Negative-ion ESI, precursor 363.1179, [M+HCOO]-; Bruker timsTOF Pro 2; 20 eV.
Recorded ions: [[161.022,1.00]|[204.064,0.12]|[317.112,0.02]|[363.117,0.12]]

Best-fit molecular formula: C14H17F3N2O3. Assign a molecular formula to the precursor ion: C15H18F3N2O5-. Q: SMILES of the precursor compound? O=C(NCCOc1ccc(C(F)(F)F)cc1)NC1CCOC1.
